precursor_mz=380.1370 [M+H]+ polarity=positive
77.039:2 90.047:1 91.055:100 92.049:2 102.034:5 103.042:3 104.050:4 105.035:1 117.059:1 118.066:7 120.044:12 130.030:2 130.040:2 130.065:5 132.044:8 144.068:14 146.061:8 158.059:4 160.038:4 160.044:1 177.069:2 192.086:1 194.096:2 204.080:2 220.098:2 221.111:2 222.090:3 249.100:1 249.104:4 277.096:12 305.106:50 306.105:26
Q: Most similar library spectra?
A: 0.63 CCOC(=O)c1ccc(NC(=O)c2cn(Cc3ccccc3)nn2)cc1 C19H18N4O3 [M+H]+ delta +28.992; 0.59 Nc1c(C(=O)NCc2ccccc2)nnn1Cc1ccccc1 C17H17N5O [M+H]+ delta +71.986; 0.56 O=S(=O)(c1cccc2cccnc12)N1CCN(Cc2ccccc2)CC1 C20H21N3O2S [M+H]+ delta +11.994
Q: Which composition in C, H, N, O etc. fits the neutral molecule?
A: C19H17N5O4
Q: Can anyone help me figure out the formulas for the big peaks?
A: 305.106 C17H13N4O2+; 120.044 C7H6NO+; 91.055 C7H7+
Q: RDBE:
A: 14
Q: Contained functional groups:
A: carboxylic acid, amide, benzene ring
Q: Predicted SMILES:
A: O=C(O)CNC(=O)c1ccc(NC(=O)c2cn(Cc3ccccc3)nn2)cc1
Q: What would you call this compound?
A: 2-{[4-(1-benzyl-1H-1,2,3-triazole-4-amido)phenyl]formamido}acetic acid
Q: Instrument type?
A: Bruker timsTOF Pro 2
Q: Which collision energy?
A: stepped 20/40/60 eV
Q: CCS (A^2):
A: 185.6
